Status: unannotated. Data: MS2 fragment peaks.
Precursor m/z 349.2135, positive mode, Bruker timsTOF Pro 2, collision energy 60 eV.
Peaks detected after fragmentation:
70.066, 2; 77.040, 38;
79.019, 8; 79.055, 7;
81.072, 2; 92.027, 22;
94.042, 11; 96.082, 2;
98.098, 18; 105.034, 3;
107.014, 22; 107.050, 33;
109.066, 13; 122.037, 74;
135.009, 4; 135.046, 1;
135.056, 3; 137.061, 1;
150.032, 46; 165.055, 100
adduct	[M+H]+
formula	C19H28N2O4
smiles	COc1ccc(OC)c(C(=O)NC2CCN(CC3CCOC3)CC2)c1
